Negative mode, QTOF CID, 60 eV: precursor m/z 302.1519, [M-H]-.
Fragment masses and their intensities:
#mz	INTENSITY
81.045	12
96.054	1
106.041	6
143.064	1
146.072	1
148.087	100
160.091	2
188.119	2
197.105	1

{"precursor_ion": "C16H20N3O3-", "formula": "C16H21N3O3", "smiles": "Cc1cc(N2CC3COCCC3(C(=O)O)C2)nc(C2CC2)n1", "name": "rac-(3aR,7aR)-2-(2-cyclopropyl-6-methylpyrimidin-4-yl)-octahydropyrano[3,4-c]pyrrole-7a-carboxylic acid"}
